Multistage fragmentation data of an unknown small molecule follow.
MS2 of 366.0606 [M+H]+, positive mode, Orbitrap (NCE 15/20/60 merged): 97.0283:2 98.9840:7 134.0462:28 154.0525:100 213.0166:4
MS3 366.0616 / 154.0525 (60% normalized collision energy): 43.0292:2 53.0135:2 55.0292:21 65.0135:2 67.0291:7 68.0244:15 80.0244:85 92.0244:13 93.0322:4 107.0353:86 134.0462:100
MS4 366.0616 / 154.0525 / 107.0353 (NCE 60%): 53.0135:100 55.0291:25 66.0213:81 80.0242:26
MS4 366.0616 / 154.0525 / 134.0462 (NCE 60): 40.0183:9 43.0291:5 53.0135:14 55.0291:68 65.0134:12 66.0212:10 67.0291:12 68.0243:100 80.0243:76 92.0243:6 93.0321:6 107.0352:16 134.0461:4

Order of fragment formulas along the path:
C10H14FN5O7P+, minus C5H9O7P gives C5H5FN5+, minus CH2FN gives C4H3N4+
C10H14FN5O7P+, minus C5H9O7P gives C5H5FN5+, minus FH gives C5H4N5+
- Elemental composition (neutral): C10H13FN5O7P
- Chemical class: Nucleosides, nucleotides, and analogues > Purine nucleotides > Purine ribonucleotides
- Tentative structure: Nc1nc(F)nc2c1ncn2C1OC(COP(=O)(O)O)C(O)C1O
- Compound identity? fludarabine phosphate
